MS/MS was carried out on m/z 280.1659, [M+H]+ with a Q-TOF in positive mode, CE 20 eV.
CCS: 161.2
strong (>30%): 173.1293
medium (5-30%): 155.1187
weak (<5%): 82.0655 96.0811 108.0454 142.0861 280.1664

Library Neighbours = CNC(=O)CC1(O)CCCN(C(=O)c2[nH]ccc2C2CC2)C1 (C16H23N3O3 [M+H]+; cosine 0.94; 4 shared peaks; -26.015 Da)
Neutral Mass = 279.1583
Candidate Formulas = C14H21N3O3 (+1.2 ppm), C12H26NO4P (-4.7 ppm), C8H22N7O2P (+4.9 ppm); 11 CHNOPSFCl formulas within 10 ppm
Formula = C14H21N3O3
Precursor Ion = C14H22N3O3+
Smiles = CNC(=O)CC1(O)CCCN(C(=O)c2[nH]ccc2C)C1
Name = 2-[3-hydroxy-1-(3-methyl-1H-pyrrole-2-carbonyl)piperidin-3-yl]-N-methylacetamide
